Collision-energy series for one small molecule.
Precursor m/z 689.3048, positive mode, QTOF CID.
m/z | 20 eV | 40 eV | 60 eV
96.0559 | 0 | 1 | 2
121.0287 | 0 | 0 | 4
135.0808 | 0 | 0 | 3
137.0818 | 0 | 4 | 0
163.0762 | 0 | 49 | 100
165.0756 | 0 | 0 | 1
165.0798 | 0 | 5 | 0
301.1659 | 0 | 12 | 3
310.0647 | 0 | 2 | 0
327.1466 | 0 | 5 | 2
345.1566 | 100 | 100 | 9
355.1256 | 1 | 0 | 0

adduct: [2M+H]+
fragments: 301.1659 C16H21N4O2+; 163.0762 C10H11O2+
formula: C17H20N4O4
smiles: CCCOc1cccc(C(=O)N2Cc3nnc(C)n3CC2C(=O)O)c1
name: 3-methyl-7-(3-propoxybenzoyl)-5H,6H,7H,8H-[1,2,4]triazolo[4,3-a]pyrazine-6-carboxylic acid
